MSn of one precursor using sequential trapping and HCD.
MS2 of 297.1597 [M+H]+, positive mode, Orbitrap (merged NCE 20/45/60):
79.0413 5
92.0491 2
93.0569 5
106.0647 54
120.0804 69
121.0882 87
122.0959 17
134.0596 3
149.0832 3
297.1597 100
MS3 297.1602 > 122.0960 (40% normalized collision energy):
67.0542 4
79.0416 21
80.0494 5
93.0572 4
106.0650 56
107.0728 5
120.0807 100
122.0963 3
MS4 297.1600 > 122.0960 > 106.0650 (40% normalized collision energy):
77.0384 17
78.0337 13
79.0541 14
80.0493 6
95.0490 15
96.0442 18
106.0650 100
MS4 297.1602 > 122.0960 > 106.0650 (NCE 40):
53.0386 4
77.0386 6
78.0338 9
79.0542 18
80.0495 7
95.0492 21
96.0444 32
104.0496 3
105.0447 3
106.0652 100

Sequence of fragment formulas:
C18H21N2O2+ -(C10H9NO2)-> C8H12N+ -(CH4)-> C7H8N+
C18H21N2O2+ -(C10H9NO2)-> C8H12N+ -(CH4)-> C7H8N+
{"formula": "C18H20N2O2", "smiles": "COc1ccc2c(c1)CCN2C(=O)C(C)(C)c1cccnc1"}
